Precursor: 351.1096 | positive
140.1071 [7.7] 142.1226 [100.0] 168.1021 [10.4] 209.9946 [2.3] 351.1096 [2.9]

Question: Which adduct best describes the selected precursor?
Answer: [M+H]+
Question: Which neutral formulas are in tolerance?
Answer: C13H17F3N4O2S (-0.3 ppm), C8H18ClF3N8S (+2.1 ppm), C16H22ClF2O2P (+2.6 ppm), C10H15F5N4O4 (+2.8 ppm), C12H16F2N4O6 (-4.2 ppm); 49 CHNOPSFCl formulas within 5 ppm
Question: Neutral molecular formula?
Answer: C13H17F3N4O2S
Question: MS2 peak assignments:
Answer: 168.1021 C9H14NO2+, 142.1226 C8H16NO+, 140.1071 C8H14NO+
Question: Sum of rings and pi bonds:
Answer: 6
Question: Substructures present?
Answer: urea, pyrrolidine, trifluoromethyl
Question: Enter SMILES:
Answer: O=C(Nc1nnc(CC(F)(F)F)s1)N1CCCC1C1CCCO1
Question: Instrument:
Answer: Orbitrap ID-X
Question: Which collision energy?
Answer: 20% (normalized)
